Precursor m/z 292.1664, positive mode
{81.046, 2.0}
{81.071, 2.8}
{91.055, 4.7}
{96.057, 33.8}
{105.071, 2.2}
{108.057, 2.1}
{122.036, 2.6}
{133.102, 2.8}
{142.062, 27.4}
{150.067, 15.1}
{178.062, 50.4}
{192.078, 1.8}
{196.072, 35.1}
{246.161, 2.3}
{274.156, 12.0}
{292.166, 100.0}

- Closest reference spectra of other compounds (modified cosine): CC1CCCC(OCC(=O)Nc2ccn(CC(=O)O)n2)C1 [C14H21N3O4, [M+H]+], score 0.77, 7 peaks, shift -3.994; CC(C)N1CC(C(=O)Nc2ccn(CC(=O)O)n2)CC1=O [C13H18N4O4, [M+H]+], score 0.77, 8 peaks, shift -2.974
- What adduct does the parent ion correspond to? [M+H]+
- Formula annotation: C15H21N3O3
- Which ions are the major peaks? 274.156 C15H20N3O2+, 196.072 C8H10N3O3+, 178.062 C8H8N3O2+, 150.067 C7H8N3O+, 142.062 C5H8N3O2+, 96.057 C4H6N3+, 91.055 C7H7+
- What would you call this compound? 2-[3-(2-cyclohexylcyclopropaneamido)-1H-pyrazol-1-yl]acetic acid
- Suggested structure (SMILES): O=C(O)Cn1ccc(NC(=O)C2CC2C2CCCCC2)n1
- Instrument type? Bruker timsTOF Pro 2
- Which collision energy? 20/40/60 eV combined
- CCS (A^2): 179.5
